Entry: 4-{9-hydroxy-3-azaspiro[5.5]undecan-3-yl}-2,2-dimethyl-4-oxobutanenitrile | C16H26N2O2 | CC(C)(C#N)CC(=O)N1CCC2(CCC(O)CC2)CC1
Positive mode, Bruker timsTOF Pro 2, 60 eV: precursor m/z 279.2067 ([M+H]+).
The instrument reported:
ABUNDANT | 77.039	79.054	91.054	93.070	105.070
LESS ABUNDANT | 67.055	81.070	107.086
